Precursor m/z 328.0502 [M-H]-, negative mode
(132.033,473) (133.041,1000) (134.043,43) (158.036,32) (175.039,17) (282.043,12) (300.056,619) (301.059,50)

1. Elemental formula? C16H12ClN3O3
2. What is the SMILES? c1(=O)[nH]c2cc(C(=O)NCc3cccc(Cl)c3)ccc2[nH]c1=O
3. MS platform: Bruker timsTOF Pro 2
4. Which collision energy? 40 eV
5. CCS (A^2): 185.6
